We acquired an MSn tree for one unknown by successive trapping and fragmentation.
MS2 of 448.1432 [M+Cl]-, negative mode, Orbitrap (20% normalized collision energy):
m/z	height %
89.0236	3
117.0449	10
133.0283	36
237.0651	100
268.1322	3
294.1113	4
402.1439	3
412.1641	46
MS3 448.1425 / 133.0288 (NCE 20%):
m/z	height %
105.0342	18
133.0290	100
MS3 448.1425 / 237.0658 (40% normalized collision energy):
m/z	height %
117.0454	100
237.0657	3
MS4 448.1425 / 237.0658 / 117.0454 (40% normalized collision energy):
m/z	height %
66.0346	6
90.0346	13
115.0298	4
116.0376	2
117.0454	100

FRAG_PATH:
C25H23ClN3O3-, minus C17H18ClN3O gives C8H5O2-
C25H23ClN3O3-, minus C11H14ClNO gives C14H9N2O2-, minus C7H4O2 gives C7H5N2-
{"formula": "C25H23N3O3", "smiles": "c1(C)cccc(CC)c1NC(=O)COc1ccccc1C(=O)Nc1ccc(C#N)cc1"}
